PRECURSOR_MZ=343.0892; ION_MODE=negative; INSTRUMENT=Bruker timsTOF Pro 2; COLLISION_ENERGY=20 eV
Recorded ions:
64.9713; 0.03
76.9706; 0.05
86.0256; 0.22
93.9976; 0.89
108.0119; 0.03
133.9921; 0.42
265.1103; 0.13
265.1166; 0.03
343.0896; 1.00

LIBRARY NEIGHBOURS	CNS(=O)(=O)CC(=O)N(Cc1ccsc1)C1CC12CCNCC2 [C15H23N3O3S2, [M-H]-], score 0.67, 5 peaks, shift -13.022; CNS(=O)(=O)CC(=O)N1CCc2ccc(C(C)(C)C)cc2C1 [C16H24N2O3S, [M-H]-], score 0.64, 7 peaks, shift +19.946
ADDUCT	[M-H]-
FORMULA	C15H21ClN2O3S
FRAGMENTS	133.9921 C3H4NO3S-; 108.0119 C2H6NO2S-; 93.9976 CH4NO2S-; 76.9706 CHO2S-
SMILES	CNS(=O)(=O)CC(=O)N(Cc1ccccc1Cl)C1CCCC1
